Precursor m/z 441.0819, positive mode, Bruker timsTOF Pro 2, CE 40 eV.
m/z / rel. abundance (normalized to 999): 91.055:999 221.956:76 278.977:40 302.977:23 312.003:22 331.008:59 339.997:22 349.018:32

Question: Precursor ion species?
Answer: [M+H]+
Question: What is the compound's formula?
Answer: C22H21BrN2O3
Question: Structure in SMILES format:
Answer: O=C(c1cc(=O)c2cc(Br)ccc2[nH]1)N(Cc1ccccc1)CC1CCCO1
